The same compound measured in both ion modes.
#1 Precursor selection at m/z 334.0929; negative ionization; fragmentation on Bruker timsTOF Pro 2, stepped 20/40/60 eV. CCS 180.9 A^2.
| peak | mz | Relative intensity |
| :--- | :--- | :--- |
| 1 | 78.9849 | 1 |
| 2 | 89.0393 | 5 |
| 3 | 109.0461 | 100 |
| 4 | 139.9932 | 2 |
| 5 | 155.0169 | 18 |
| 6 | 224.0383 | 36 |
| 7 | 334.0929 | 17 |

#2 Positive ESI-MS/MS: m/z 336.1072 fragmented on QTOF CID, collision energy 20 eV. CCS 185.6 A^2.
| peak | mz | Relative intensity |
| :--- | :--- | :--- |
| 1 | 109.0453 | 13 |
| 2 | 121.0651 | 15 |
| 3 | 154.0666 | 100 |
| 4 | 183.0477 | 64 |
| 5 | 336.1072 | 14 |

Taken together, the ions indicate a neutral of 335.1002 from 334.0929 as [M-H]-; 335.0999 from 336.1072 as [M+H]+.
1. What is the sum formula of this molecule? C17H18FNO3S
2. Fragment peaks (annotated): from the [M-H]- precursor, 224.0383 C10H10NO3S-; 155.0169 C7H7O2S-; 109.0461 C7H6F-; 89.0393 C7H5-
3. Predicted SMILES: CC(NC(=O)Cc1cccc(F)c1)c1ccc(S(C)(=O)=O)cc1
